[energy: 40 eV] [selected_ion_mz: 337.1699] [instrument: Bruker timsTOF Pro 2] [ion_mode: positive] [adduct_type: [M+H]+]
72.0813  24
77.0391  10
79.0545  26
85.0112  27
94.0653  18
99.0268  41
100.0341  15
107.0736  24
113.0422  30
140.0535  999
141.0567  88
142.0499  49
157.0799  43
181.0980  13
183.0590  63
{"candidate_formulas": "C9H24N10S2 (-0.2 ppm), C13H25FN4O3S (-1.5 ppm), C16H24N4O2S (+1.9 ppm), C20H26ClFO (-8.9 ppm), C13H20N8O3 (-9.6 ppm); 43 CHNOPSFCl formulas within 10 ppm", "formula": "C16H24N4O2S", "fragments": "183.0590 C8H11N2OS+; 157.0799 C7H13N2S+; 140.0535 C7H10NS+", "smiles": "CC(C)c1csc(CNC(=O)NCC2CC(=O)N(C3CC3)C2)n1"}
